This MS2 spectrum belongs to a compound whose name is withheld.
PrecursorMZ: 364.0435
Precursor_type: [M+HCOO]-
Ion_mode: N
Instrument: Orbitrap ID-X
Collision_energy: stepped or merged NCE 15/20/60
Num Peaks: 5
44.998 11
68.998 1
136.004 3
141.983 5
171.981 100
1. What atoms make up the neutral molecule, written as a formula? C12H14ClNO7
2. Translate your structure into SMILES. CC1OC(Oc2ccc([N+](=O)[O-])cc2Cl)C(O)C(O)C1O
